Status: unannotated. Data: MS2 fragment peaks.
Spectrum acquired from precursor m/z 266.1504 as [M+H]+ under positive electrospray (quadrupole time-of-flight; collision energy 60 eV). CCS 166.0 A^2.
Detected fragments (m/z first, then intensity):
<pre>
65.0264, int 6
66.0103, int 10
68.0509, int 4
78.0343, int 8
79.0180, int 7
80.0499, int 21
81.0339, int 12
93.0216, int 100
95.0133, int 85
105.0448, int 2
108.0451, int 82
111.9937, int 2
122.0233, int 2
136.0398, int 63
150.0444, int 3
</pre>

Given [M+H]+, one obtains M = 266.1504 - 1.0073 = 265.1431 Da.
Entry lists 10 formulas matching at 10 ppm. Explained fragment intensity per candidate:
C13H19N3O3 +1.8 ppm, 99%
C11H21F2N3S +2.6 ppm, 11%
C8H20ClN7O +5.0 ppm, 65%
C7H20N7O2P +5.7 ppm, 39%
C11H16FN7 -7.5 ppm, 63%
Since C13H19N3O3 explains more fragment intensity than any rival, it was chosen (+1.8 ppm, RDBE 6).
Taking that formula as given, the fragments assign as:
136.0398 C7H6NO2+, loss of C6H14N2O
108.0451 C6H6NO+, loss of C7H14N2O2
93.0216 C5H3NO+, loss of C8H17N2O2
81.0339 C5H5O+, loss of C8H15N3O2
80.0499 C5H6N+, loss of C8H14N2O3
79.0180 C5H3O+, loss of C8H17N3O2
78.0343 C5H4N+, loss of C8H16N2O3
Q: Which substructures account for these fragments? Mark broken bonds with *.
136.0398 *C(=O)c1ccc(OC)nc1
108.0451 *c1ccc(OC)nc1
93.0216 *Oc1ccc(*)cn1
80.0499 *c1ccc(*)nc1
Name: 3-[(6-methoxypyridin-3-yl)formamido]-N-propylpropanamide; Formula: C13H19N3O3; SMILES: CCCNC(=O)CCNC(=O)c1ccc(OC)nc1
